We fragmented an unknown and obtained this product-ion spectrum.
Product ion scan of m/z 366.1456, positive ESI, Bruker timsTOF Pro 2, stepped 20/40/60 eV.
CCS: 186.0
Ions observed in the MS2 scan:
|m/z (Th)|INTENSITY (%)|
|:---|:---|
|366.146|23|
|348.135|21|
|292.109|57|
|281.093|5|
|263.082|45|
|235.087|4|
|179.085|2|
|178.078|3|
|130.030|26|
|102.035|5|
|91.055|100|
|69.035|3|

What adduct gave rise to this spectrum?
[M+H]+
Elemental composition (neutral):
C20H19N3O4
Which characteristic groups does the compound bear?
carboxylic acid, amide, benzene ring
Can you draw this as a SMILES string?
CC(CNC(=O)c1nn(Cc2ccccc2)c(=O)c2ccccc12)C(=O)O
